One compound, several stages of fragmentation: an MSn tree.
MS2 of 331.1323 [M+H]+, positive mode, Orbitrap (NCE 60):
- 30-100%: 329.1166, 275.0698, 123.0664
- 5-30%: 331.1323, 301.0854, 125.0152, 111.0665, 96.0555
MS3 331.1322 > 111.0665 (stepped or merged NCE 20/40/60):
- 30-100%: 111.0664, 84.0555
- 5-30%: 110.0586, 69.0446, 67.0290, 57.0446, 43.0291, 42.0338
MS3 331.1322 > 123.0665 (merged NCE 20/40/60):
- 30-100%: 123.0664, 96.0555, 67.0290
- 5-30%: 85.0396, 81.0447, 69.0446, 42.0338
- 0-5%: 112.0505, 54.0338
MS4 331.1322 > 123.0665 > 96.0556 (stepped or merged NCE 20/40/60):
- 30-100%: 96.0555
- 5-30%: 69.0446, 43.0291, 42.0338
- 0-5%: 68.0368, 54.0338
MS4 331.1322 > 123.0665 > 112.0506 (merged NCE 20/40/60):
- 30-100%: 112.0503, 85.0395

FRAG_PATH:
C17H20ClN4O+ -(C12H13ClO)-> C5H7N4+ -(CHN)-> C4H6N3+
Which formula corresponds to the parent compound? C17H19ClN4O
Can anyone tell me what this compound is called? 2-(4-CHLOROPHENYL)-N-[2-(PIPERIDIN-1-YL)PYRIMIDIN-5-YL]ACETAMIDE
Candidate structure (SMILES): O=C(Cc1ccc(Cl)cc1)Nc1cnc(N2CCCCC2)nc1
